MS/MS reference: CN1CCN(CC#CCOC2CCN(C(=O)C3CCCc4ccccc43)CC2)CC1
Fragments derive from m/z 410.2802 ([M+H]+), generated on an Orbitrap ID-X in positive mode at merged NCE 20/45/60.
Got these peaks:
        mz  Abundance
    56.049         41
    58.065         52
    70.065        175
    84.080        171
    97.076         24
    98.083         31
   109.076         25
   113.107        154
   131.085        528
   135.044        122
   152.107         86
   169.133         57
   219.124         29
   252.207        108
   410.280       1000
